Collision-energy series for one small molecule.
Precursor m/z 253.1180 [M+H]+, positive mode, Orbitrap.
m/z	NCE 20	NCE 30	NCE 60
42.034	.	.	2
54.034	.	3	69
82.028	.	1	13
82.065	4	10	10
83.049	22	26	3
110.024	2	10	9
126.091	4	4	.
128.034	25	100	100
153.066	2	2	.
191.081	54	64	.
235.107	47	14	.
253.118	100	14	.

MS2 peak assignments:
235.107 C12H15N2O3+, 191.081 C10H11N2O2+, 83.049 C5H7O+, 82.065 C5H8N+, 82.028 C4H4NO+, 54.034 C3H4N+
Molecular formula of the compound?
C12H16N2O4
Canonical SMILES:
Cc1nc(C(=O)N2CCC(CC(=O)O)CC2)co1
